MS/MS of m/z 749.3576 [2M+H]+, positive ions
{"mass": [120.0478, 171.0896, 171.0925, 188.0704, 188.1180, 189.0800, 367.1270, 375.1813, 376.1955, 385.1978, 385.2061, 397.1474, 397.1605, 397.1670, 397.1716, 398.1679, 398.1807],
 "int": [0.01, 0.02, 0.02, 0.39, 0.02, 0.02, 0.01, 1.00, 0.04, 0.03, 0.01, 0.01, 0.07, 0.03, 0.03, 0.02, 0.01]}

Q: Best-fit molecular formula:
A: C22H22N4O2
Q: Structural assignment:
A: O=C(Nc1ccc(C(=O)N2CCCC2c2nc3ccccc3[nH]2)cc1)C1CC1
Q: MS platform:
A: Bruker timsTOF Pro 2
Q: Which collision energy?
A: stepped 20/40/60 eV
Q: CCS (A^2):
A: 268.1
